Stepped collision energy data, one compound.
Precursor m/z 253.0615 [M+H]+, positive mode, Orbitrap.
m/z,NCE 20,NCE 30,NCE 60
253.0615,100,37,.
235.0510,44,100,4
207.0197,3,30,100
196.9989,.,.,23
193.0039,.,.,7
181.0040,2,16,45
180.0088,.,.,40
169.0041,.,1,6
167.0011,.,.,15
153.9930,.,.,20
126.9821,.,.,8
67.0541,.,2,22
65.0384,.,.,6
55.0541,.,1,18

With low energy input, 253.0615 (C9H12F3N2OS+) is the prominent product ion; with high energy input, 207.0197 (C7H6F3N2S+) is.
Formula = C9H11F3N2OS
Smiles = OC1CCCN(c2ncc(C(F)(F)F)s2)C1
